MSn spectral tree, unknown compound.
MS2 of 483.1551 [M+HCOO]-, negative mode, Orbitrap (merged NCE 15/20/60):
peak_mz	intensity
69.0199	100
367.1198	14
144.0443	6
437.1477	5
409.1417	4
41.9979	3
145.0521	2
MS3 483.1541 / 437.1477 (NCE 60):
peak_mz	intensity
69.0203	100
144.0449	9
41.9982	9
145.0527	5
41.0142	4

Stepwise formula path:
C23H24ClN6O4-, minus CH2O2 gives C22H22ClN6O2-
formula: C22H23ClN6O2
smiles: COc1ccc2[nH]cc(CCNC(=O)CC(Cn3cnnn3)c3ccc(Cl)cc3)c2c1
